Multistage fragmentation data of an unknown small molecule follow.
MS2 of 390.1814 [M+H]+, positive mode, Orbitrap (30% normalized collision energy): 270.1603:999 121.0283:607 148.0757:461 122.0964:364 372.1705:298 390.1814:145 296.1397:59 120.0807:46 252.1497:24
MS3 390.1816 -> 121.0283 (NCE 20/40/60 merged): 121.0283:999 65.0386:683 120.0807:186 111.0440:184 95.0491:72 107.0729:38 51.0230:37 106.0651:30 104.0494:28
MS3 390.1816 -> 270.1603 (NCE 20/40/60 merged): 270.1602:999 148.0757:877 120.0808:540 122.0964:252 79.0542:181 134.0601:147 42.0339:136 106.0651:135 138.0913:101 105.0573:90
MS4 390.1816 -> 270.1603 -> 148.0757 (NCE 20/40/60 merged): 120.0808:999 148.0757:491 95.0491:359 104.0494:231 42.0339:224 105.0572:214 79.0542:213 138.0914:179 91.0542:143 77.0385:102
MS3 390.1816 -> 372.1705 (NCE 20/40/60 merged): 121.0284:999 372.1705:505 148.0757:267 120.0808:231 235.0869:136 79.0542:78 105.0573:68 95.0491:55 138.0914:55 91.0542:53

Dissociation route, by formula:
C23H24N3O3+ -(C16H19N3O)-> C7H5O2+
C23H24N3O3+ -(C7H4O2)-> C16H20N3O+ -(C7H10N2)-> C9H10NO+
C23H24N3O3+ -(H2O)-> C23H22N3O2+
{"formula": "C23H23N3O3", "smiles": "Cc1ccc(NC(=O)c2cccc(N(C)C)c2)cc1NC(=O)c1ccc(O)cc1"}
